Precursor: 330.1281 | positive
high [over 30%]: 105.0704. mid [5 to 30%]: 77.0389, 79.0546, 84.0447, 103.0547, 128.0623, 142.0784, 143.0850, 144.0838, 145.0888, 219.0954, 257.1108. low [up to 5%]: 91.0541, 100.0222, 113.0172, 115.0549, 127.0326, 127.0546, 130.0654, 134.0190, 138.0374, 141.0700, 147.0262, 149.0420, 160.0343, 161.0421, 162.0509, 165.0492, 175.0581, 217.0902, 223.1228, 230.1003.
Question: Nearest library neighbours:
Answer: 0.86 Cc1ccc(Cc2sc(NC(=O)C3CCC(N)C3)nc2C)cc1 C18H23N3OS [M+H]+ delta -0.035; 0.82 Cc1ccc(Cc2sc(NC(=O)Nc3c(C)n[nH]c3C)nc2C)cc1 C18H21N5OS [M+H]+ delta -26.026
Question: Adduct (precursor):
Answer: [M+H]+
Question: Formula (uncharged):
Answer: C17H19N3O2S
Question: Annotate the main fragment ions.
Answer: 219.0954 C12H15N2S+, 105.0704 C8H9+, 84.0447 C4H6NO+
Question: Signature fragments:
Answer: 77.0389 = phenyl
Question: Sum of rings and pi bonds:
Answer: 10
Question: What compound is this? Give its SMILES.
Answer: Cc1cccc(Cc2sc(NC(=O)C3CCC(=O)N3)nc2C)c1
Question: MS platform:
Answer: Bruker timsTOF Pro 2
Question: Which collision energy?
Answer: 60 eV
Question: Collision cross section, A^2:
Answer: 186.1
